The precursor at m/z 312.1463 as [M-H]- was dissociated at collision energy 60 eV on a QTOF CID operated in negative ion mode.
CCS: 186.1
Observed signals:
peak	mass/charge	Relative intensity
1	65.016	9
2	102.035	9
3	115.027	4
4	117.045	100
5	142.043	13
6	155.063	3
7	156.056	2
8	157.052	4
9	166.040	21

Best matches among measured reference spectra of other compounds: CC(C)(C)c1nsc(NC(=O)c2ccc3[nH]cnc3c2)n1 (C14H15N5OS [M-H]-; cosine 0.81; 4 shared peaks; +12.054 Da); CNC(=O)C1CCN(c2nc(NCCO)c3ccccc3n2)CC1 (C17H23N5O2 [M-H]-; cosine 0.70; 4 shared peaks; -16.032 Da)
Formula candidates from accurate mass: C16H19N5O2 (-1.0 ppm), C11H19F4N5O (+3.2 ppm), C13H25F2NO3S (+4.0 ppm); 24 CHNOPSFCl formulas within 10 ppm
Molecular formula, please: C16H19N5O2
Annotate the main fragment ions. 166.040 C10H4N3-, 102.035 C7H4N-
What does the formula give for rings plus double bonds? 10
Library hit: 1-[1-(3-cyanophenyl)-5-methyl-1H-pyrazol-3-yl]-3-[(2S)-1-hydroxybutan-2-yl]urea
Report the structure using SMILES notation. CCC(CO)NC(=O)Nc1cc(C)n(-c2cccc(C#N)c2)n1
